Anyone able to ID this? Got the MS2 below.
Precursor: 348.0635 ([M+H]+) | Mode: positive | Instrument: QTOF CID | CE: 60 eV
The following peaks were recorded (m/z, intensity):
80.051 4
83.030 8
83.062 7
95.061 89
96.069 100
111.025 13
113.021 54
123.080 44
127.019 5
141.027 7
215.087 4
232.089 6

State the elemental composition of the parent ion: C13H13F3N3O3S+. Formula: C13H12F3N3O3S. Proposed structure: O(c1ccc(S(=O)(=O)Nc2nc(C)cc(C)n2)cc1F)C(F)F.
